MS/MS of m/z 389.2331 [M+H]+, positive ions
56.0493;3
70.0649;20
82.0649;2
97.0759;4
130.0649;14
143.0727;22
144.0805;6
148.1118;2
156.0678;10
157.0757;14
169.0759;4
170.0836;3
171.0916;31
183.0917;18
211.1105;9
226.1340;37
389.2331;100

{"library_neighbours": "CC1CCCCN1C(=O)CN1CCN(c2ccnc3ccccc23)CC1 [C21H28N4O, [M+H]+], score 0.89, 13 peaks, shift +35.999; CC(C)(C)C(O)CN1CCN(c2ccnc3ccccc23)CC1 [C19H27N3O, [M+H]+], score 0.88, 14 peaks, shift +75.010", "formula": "C24H28N4O", "rdbe": "13", "smiles": "Cc1cc(C)c(NC(=O)CN2CCN(c3ccnc4ccccc34)CC2)c(C)c1", "instrument": "Orbitrap ID-X", "collision_energy": "stepped or merged NCE 20/45/60"}
